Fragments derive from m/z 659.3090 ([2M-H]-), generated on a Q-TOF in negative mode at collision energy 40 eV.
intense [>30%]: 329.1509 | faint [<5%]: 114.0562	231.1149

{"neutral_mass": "330.1580", "formula": "C18H22N2O4", "groups": "carboxylic acid, amide, benzene ring, piperidine", "smiles": "O=C(NCC1(C(=O)O)CC1)C1CCN(C(=O)c2ccccc2)CC1", "name": "1-{[(1-benzoylpiperidin-4-yl)formamido]methyl}cyclopropane-1-carboxylic acid"}
